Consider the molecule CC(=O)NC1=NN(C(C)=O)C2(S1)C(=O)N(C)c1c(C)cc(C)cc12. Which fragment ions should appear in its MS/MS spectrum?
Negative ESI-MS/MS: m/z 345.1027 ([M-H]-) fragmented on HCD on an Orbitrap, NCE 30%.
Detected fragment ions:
**big peaks, over 30%** 140.0467	83.0250
**mid-size peaks, 5 to 30%** 98.0360
**small peaks, up to 5%** 345.1021
